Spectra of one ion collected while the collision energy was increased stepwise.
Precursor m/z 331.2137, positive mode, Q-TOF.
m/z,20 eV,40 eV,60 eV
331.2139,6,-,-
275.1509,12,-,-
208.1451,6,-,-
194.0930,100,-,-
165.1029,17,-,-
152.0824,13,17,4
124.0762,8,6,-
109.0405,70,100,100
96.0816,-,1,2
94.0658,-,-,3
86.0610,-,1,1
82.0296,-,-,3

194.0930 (C9H12N3O2+) is most intense at low collision energy but is overtaken by 109.0405 (C5H5N2O+) at high collision energy.
adduct: [M+H]+
formula: C18H26N4O2
smiles: Cc1c(C(=O)N2CCOCC2c2cccn2C)cnn1C(C)(C)C
